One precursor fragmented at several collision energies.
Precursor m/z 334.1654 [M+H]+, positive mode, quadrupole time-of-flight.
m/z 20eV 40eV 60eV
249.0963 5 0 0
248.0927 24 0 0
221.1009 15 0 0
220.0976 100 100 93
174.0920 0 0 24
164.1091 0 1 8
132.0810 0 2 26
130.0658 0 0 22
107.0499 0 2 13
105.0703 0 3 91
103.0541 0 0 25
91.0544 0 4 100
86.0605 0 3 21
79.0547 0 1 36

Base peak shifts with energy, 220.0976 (C12H14NO3+) first, then 91.0544 (C7H7+) at the top of the ramp.
1. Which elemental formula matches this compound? C18H23NO5
2. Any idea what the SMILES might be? O=C(O)C1CN(C(=O)C(OC2CCCC2)c2ccccc2)CCO1
